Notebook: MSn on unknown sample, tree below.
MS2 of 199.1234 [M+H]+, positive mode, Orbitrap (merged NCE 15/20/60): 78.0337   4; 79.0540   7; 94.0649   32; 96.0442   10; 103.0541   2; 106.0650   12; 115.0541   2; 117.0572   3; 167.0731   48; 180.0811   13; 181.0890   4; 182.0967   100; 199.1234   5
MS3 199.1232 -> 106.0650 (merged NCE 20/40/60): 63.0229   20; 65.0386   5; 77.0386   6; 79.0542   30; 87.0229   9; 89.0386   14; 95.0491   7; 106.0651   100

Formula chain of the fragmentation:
C13H15N2+ -(C6H7N)-> C7H8N+
1. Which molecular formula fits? C13H14N2
2. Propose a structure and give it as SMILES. NC(Cc1ccccn1)c1ccccc1
3. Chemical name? Lanicemine
